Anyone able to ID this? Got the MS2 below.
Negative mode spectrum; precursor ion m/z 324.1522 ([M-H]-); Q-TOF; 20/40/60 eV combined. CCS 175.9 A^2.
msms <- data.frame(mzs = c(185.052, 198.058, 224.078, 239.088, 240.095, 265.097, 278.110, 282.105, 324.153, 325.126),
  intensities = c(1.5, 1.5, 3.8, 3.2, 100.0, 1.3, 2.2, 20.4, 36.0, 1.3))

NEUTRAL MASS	325.1590
FRAGMENTS	282.105 C16H13FN3O-, 240.095 C14H11FN3-, 224.078 C14H9FN2-
FORMULA	C19H20FN3O
RDBE	11
GROUPS	amide, benzene ring, imidazole, aryl fluoride
SMILES	c1cc2nc(-c3cccc(C)c3NC(C)=O)n(C(C)C)c2cc1F
